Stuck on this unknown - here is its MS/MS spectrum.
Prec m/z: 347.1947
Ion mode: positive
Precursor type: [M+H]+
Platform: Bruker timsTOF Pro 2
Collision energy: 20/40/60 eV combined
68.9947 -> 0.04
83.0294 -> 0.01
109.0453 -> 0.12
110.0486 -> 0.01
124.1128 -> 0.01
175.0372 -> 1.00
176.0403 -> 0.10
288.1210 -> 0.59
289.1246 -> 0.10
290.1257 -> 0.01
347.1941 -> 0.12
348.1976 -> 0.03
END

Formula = C17H25F3N2O2
Smiles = CC(C)NC1(CO)CCN(Cc2ccc(OC(F)(F)F)cc2)CC1
